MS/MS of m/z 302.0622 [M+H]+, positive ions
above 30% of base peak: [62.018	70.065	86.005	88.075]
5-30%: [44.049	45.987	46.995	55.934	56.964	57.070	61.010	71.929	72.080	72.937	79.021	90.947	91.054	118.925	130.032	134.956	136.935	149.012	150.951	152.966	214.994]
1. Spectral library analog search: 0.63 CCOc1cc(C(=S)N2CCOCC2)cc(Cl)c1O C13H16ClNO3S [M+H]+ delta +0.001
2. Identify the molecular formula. C11H15N3O3S2
3. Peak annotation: 214.994 C7H7N2O2S2+; 130.032 C5H8NOS+; 88.075 C4H10NO+; 86.005 C3H4NS+; 72.080 C4H10N+; 70.065 C4H8N+; 46.995 CH3S+; 45.987 CH2S+
4. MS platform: Orbitrap ID-X
5. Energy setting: NCE 60
